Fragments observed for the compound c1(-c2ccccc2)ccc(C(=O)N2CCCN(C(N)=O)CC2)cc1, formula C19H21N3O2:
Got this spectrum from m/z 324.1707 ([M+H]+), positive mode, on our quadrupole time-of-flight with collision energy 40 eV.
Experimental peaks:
152.0622:7 153.0703:31 181.0653:100
Collision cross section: 180.1
